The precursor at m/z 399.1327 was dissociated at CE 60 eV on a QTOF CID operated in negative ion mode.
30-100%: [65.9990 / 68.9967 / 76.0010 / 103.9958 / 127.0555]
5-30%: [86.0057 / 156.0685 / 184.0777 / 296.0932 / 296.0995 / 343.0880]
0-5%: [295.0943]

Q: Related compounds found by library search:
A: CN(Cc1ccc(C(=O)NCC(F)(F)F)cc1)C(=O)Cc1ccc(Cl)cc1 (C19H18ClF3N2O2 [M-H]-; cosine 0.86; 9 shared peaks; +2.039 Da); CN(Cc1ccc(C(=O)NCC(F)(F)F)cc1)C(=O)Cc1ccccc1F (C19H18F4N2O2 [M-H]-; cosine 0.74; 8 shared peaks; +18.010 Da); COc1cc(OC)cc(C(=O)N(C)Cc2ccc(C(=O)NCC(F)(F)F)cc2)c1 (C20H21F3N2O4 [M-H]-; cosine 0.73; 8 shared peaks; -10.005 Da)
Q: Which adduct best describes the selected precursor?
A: [M-H]-
Q: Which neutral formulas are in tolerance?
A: C17H25N2O7P (+0.1 ppm), C22H19F3N2O2 (+0.3 ppm), C20H30ClO2PS (+1.8 ppm), C11H25Cl2F3N6O2 (+7.9 ppm); 153 CHNOPSFCl formulas within 10 ppm
Q: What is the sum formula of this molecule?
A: C22H19F3N2O2
Q: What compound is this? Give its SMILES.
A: CN(Cc1ccc(C(=O)NCC(F)(F)F)cc1)C(=O)c1ccc2ccccc2c1
Q: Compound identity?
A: N-methyl-N-({4-[(2,2,2-trifluoroethyl)carbamoyl]phenyl}methyl)naphthalene-2-carboxamide
